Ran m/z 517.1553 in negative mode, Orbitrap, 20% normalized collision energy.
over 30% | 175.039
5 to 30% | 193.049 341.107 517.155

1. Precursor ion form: [M-H]-
2. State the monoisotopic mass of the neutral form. 518.1636
3. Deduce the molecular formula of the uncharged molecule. C22H30O14
4. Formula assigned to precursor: C22H29O14-
5. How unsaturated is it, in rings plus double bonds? 8
6. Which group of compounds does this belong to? Phenylpropanoids and polyketides > Cinnamic acids and derivatives > Hydroxycinnamic acids and derivatives
7. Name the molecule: Sibiricose A5
8. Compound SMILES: COc1cc(C=CC(=O)OC2C(O)C(CO)OC2(CO)OC2OC(CO)C(O)C(O)C2O)ccc1O
9. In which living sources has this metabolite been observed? Polygala tenuifolia, Polygala sibirica, Polygala arillata
